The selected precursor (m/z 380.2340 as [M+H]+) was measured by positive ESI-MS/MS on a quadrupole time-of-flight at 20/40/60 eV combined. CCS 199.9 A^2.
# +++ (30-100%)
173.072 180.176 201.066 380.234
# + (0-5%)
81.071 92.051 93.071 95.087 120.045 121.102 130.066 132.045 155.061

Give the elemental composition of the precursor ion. C23H30N3O2+
Any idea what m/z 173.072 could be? C10H9N2O+
Loss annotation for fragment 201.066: C12H21N
Which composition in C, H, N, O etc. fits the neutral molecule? C23H29N3O2
Equivalents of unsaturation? 11
Please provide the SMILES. O=C(CCc1nc2ccccc2c(=O)[nH]1)N1CCCC1CC1CC2CCC1C2
